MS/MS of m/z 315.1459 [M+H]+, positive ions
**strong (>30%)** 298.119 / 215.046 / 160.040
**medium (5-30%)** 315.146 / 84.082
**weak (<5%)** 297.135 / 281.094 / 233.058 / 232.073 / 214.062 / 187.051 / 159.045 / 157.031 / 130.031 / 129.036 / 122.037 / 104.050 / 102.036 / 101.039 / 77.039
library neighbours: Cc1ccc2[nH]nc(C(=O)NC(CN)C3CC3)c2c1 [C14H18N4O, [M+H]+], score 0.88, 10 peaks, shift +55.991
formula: C16H18N4O3
smiles: C1CC(N)(CNC(=O)c2cc(-c3ccc4c(c3)OCO4)[nH]n2)C1
instrument: Bruker timsTOF Pro 2
collision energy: 20/40/60 eV combined
ccs: 182.2
